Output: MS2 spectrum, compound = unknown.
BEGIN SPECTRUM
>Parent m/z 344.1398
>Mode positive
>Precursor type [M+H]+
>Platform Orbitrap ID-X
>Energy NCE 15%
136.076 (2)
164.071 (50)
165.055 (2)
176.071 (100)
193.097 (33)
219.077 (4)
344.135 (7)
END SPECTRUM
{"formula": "C18H18FN3O3", "smiles": "Cc1noc(C)c1-c1ccc(CNC(=O)NCc2ccc(F)cc2)o1"}
